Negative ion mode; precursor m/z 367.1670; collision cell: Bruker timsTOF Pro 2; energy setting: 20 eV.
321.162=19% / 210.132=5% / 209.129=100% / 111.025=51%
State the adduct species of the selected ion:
[M+HCOO]-
Empirical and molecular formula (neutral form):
C17H23FN2O3
Which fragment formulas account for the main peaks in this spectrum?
321.162 C17H22FN2O3-; 209.129 C11H17N2O2-; 111.025 C6H4FO-
What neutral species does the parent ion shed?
CH2O2 (formic acid from the adduct) to 321.162
Proposed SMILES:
CCNC(=O)C1(NC(=O)CCOc2ccc(F)cc2)CCCC1
